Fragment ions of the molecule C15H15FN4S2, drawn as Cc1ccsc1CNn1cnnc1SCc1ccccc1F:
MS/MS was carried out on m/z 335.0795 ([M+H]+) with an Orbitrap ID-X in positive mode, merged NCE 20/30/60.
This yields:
major: [109.045 [C7H6F+] / 126.037 [C6H8NS+]]
moderate: [65.038 / 82.065 / 85.010 [C4H5S+] / 99.026 [C5H7S+] / 110.060 / 210.050 [C9H9FN3S+] / 335.079 [C15H16FN4S2+]]
minor: [44.979 [CHS+] / 92.049 / 93.057 / 97.010 [C5H5S+] / 98.018]
